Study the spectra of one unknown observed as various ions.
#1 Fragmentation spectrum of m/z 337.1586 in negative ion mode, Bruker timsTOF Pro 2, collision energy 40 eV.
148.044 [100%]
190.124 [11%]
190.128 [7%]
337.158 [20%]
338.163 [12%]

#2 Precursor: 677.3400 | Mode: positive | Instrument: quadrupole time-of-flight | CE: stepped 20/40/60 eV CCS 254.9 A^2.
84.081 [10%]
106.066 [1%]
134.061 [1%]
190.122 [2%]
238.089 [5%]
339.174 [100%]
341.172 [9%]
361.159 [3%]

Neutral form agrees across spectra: 338.1659 from 337.1586 as [M-H]-, 338.1664 from 677.3400 as [2M+H]+.
{"formula": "C17H26N2O3S", "fragments": "from the [2M+H]+ precursor, 339.174 C17H27N2O3S+, 238.089 C12H16NO2S+, 84.081 C5H10N+", "smiles": "CC(C)CC(=O)NCc1cccc(S(=O)(=O)N2CCCCC2)c1"}
